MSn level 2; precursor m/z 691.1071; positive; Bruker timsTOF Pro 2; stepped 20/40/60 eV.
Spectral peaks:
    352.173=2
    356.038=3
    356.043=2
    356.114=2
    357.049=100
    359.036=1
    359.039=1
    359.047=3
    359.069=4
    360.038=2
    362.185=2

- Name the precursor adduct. [2M+Na]+
- Theoretical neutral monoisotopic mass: 334.0588
- Best-fit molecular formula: C16H12F2N2O2S
